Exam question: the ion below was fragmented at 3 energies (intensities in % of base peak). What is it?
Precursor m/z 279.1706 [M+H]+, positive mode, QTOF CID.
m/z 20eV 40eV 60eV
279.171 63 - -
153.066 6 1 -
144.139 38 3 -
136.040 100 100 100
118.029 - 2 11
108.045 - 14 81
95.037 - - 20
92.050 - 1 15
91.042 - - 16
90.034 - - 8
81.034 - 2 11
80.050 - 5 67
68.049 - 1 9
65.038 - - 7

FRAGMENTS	144.139 C8H18NO+; 136.040 C7H6NO2+; 118.029 C7H4NO+; 108.045 C6H6NO+; 95.037 C5H5NO+; 92.050 C6H6N+; 91.042 C6H5N+; 81.034 C5H5O+
FORMULA	C15H22N2O3
SMILES	[nH]1cc(C(=O)NCC2CCOC2C(C)C)c(C)cc1=O
